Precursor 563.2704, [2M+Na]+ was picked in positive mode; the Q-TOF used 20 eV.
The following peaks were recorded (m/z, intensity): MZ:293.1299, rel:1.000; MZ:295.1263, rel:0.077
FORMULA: C13H22N2O2S
